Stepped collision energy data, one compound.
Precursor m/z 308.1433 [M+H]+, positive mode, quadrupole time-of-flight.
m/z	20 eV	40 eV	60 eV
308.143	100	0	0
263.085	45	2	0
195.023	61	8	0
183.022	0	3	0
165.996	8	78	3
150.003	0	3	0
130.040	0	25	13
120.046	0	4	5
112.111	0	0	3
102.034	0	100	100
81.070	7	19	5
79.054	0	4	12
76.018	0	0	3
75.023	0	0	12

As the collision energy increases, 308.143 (C15H22N3O2S+) gives way to 102.034 (C7H4N+) as the dominant ion.
Formula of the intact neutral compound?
C15H21N3O2S
2D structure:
C1CCC(CNS(=O)(=O)c2ccc(C#N)cc2)(N(C)C)C1
